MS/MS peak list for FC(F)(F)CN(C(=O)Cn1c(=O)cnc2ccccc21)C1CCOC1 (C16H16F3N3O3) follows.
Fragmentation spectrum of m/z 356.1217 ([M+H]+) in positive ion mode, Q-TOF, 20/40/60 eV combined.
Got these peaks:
356.1221|45 = C16H17F3N3O3+; 187.0505|100 = C10H7N2O2+; 161.0741|2; 160.0646|4; 159.0558|26 = C9H7N2O+; 152.0684|7 = C6H9F3N+; 133.0771|11; 131.0609|79 = C8H7N2+; 126.0533|8 = C4H7F3N+; 104.0497|5; 92.0493|3 = C6H6N+; 77.0379|2 = C6H5+
